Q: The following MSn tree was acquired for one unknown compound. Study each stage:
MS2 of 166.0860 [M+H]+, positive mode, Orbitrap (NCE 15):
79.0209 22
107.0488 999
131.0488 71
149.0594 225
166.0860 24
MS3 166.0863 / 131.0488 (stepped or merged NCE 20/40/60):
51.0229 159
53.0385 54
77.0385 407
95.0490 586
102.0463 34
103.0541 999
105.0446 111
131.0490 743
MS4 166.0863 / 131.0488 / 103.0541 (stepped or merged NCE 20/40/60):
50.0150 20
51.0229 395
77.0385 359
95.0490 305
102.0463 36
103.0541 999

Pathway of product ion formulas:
C9H12NO2+, minus H5NO gives C9H7O+, minus CO gives C8H7+
Which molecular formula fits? C9H11NO2
Any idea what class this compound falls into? Carboxylic acids and derivatives
Structure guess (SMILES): NC(CC(=O)O)c1ccccc1
